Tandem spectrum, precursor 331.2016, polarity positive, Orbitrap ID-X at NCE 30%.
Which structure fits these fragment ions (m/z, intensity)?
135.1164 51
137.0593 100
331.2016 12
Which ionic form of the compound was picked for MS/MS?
[M+H]+
What's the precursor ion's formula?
C19H27N2O3+
Main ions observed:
137.0593 C8H9O2+; 135.1164 C10H15+
Candidate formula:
C19H26N2O3
Top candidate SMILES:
COc1ccc(CNC(=O)NC23CC4CC(CC(C4)C2)C3)cc1O
